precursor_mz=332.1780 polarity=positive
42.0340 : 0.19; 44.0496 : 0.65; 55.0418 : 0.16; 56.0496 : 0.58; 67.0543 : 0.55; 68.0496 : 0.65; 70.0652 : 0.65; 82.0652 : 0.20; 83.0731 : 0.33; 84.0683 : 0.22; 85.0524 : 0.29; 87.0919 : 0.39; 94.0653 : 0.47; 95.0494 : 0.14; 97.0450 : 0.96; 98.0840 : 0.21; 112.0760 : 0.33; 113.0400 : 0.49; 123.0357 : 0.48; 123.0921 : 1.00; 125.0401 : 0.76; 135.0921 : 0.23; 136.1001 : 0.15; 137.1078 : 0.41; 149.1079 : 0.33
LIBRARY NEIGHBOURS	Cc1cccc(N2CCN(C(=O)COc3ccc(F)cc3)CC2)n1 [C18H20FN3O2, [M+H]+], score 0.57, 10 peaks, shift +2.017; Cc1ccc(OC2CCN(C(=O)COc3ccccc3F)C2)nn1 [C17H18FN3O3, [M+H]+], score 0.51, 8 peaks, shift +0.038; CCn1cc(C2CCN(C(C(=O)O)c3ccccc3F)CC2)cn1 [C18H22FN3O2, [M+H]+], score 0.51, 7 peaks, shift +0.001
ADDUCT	[M+H]+
NEUTRAL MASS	331.1696
CANDIDATE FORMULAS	C15H23F2N3O3 (-0.1 ppm), C19H26NO2P (+1.8 ppm), C10H24ClF2N7O (+2.5 ppm), C10H21N9O4 (-2.8 ppm), C18H22FN3O2 (+3.4 ppm); 17 CHNOPSFCl formulas within 5 ppm
FORMULA	C18H22FN3O2
PRECURSOR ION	C18H23FN3O2+
FRAGMENTS	125.0401 C7H6FO+; 123.0921 C7H11N2+; 97.0450 C6H6F+; 70.0652 C4H8N+; 68.0496 C4H6N+
SMILES	N#CC1CCC(N2CCN(C(=O)COc3ccc(F)cc3)CC2)C1
INSTRUMENT	Orbitrap ID-X
COLLISION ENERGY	60% (normalized)
